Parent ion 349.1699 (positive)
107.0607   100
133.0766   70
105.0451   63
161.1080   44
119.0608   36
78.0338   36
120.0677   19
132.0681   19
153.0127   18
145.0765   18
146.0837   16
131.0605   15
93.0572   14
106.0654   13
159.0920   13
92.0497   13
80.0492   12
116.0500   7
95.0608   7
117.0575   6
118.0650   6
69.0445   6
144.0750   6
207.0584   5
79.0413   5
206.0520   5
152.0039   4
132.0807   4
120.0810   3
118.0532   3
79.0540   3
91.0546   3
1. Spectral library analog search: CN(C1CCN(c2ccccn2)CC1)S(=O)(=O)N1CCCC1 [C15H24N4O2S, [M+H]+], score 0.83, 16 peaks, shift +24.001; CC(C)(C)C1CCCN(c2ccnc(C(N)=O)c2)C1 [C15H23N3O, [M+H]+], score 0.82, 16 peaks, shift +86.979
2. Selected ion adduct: [M+H]+
3. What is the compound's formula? C17H24N4O2S
4. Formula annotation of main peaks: 133.0766 C8H9N2+, 107.0607 C6H7N2+, 105.0451 C6H5N2+
5. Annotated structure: CC(C)(C)S(=O)(=O)c1ccc(N2CCC(n3ccnc3)CC2)cn1
6. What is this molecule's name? 5-[4-(1H-imidazol-1-yl)piperidin-1-yl]-2-(2-methylpropane-2-sulfonyl)pyridine
7. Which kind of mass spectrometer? Bruker timsTOF Pro 2
8. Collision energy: 60 eV
9. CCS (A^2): 175.1
